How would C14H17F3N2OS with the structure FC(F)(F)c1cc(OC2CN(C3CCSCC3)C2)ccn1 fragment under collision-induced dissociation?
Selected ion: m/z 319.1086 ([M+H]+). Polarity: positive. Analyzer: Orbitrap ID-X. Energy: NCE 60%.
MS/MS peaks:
44.9791 5
46.9948 6
55.0539 9
56.0492 22
58.9947 100
65.0382 7
67.0538 88
70.0648 2
73.0103 7
96.0804 3
99.0259 8
101.0416 58
176.0318 7
182.0411 4
